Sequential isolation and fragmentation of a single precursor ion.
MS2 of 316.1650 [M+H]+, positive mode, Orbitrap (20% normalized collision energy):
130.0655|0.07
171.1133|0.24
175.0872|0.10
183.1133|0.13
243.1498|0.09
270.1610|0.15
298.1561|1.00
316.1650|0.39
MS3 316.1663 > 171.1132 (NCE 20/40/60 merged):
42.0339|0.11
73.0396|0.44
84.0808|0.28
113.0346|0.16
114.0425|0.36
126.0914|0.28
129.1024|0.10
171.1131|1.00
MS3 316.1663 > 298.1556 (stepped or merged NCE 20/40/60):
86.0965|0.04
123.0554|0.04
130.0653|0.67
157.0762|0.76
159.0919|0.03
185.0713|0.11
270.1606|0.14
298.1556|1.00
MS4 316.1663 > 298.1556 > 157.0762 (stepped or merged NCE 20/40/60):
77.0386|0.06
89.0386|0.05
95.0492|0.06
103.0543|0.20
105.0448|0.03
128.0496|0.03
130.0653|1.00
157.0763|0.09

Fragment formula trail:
C17H22N3O3+ -(C9H7NO)-> C8H15N2O2+
C17H22N3O3+ -(H2O)-> C17H20N3O2+ -(C7H11NO2)-> C10H9N2+
Formula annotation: C17H21N3O3
What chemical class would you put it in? Indoles and derivatives / Pyrroloindoles
Suggested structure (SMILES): CC(C)CC1NC(=O)C2CC3(O)c4ccccc4NC3N2C1=O
